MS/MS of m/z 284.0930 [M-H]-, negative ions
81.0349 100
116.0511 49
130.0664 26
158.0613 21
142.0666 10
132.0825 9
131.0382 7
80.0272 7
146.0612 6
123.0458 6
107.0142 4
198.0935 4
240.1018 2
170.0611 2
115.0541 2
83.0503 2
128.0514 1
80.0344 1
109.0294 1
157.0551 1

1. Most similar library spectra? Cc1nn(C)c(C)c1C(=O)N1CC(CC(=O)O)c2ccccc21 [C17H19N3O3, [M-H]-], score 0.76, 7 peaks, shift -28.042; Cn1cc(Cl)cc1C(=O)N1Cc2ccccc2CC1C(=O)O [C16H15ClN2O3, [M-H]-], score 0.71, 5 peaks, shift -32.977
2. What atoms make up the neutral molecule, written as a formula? C16H15NO4
3. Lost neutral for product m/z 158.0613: C6H6O3
4. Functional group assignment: carboxylic acid, amide, benzene ring, furan
5. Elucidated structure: Cc1ccc(C(=O)N2CC(CC(=O)O)c3ccccc32)o1
6. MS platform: Bruker timsTOF Pro 2
7. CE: 40 eV
8. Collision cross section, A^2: 172.3
